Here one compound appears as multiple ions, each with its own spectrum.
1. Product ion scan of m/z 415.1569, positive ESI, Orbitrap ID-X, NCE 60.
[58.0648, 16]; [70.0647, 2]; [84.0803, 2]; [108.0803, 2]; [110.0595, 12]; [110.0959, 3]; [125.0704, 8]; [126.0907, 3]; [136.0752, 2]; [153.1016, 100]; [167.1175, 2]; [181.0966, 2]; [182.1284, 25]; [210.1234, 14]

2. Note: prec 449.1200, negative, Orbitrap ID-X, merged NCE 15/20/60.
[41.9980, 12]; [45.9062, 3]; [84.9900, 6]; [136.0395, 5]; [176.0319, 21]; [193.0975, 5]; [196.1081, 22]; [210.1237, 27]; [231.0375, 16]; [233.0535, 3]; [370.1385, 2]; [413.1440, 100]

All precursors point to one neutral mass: 414.1496 from 415.1569 as [M+H]+; 414.1506 from 449.1200 as [M+Cl]-.
Which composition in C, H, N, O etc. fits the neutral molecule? C18H21F3N4O4. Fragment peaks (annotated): from the [M+Cl]- precursor, 413.1440 C18H20F3N4O4-; 193.0975 C10H13N2O2-; 84.9900 CF3O-; 41.9980 CNO-. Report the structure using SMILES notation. C1CC2(CCN1CC)NC(=O)N(CC(=O)Nc1ccc(OC(F)(F)F)cc1)C2=O.
